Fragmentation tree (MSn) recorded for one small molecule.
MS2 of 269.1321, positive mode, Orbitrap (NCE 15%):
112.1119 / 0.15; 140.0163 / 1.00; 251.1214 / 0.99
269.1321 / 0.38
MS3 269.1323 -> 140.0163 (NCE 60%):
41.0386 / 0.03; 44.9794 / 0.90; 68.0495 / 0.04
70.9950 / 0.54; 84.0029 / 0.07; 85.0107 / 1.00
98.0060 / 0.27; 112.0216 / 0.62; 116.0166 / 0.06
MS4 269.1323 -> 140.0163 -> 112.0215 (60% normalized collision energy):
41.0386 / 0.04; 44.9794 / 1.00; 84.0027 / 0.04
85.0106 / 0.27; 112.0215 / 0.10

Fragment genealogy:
C13H21N2O2S+ -(C7H15NO)-> C6H6NOS+ -(CO)-> C5H6NS+
Q: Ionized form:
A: [M+H]+
Q: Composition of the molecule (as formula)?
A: C13H20N2O2S
Q: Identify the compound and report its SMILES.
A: CN(CC1(O)CCCC1)C(=O)CCc1cscn1
